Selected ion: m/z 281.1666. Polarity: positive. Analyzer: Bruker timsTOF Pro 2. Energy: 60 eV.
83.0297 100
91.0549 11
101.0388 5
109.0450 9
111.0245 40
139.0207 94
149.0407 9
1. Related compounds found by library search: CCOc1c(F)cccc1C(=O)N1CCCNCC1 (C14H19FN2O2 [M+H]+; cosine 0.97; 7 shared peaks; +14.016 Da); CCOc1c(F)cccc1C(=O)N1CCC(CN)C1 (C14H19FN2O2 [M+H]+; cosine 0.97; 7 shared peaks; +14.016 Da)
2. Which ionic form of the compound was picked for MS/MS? [M+H]+
3. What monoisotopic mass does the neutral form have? 280.1587
4. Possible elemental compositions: C16H25O2P (+0.4 ppm), C15H21FN2O2 (+2.2 ppm), C10H22ClFN6 (+5.3 ppm); 13 CHNOPSFCl formulas within 10 ppm
5. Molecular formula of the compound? C15H21FN2O2
6. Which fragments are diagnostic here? 109.0450 = fluorobenzyl
7. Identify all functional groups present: amide; secondary amine; benzene ring; piperazine; aryl fluoride
8. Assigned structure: CCOc1c(F)cccc1C(=O)N1CC(C)NC(C)C1
